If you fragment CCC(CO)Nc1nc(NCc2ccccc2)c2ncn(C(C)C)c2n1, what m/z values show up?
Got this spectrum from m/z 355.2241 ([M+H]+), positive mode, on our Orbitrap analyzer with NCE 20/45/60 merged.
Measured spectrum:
strong (>30%): 91.0540 [C7H7+] 233.1513 [C11H17N6+] 355.2239 [C19H27N6O+]
medium (5-30%): 150.0648 191.1040 [C8H11N6+] 192.1119 [C8H12N6+] 241.1201 [C12H13N6+] 283.1674 [C15H19N6+]
weak (<5%): 163.0727 205.1198 [C9H13N6+] 217.1200 [C10H13N6+] 231.1356 [C11H15N6+] 234.1593 295.1676 [C16H19N6+] 313.1779 [C16H21N6O+]
